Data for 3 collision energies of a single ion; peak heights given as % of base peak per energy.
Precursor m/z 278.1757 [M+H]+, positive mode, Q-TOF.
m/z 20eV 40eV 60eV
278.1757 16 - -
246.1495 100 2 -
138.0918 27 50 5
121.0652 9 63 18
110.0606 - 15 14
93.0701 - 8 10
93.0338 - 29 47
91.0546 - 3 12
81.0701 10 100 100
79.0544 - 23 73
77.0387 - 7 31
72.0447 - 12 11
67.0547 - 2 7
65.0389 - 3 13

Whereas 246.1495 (C15H20NO2+) is the most intense fragment under gentle conditions, 81.0701 (C6H9+) prevails under harsh ones.
Major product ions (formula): 246.1495 C15H20NO2+, 138.0918 C8H12NO+, 121.0652 C8H9O+, 110.0606 C6H8NO+, 93.0701 C7H9+, 93.0338 C6H5O+, 91.0546 C7H7+, 81.0701 C6H9+. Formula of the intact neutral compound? C16H23NO3. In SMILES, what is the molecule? COC(=O)C1C2CCC(C2)C1NC(=O)C1CC=CCC1.
